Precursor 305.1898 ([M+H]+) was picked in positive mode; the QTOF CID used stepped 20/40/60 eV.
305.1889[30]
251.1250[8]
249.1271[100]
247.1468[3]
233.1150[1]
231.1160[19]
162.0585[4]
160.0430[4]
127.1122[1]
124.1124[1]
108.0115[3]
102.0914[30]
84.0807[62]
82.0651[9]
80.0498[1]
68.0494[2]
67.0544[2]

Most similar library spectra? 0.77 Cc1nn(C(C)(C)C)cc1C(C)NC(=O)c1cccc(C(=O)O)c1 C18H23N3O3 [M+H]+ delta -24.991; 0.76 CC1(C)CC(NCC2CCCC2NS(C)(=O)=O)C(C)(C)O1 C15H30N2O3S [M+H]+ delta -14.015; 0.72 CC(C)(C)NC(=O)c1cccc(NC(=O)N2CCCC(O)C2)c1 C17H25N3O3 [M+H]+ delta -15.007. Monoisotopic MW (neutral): 304.1821. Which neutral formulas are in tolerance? C22H24O (-0.6 ppm), C12H22F2N6O (+0.7 ppm), C14H28N2O3S (+1.5 ppm), C14H26ClFN4 (-1.6 ppm), C15H21FN6 (+4.4 ppm); 14 CHNOPSFCl formulas within 10 ppm. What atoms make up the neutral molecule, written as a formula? C14H28N2O3S. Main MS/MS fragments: 249.1271 C10H21N2O3S+, 247.1468 C11H23N2O2S+, 231.1160 C10H19N2O2S+, 162.0585 C6H12NO2S+, 160.0430 C6H10NO2S+, 102.0914 C5H12NO+, 84.0807 C5H10N+, 82.0651 C5H8N+. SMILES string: CC1(C)CC(NCC2CCN(S(C)(=O)=O)C2)C(C)(C)O1.
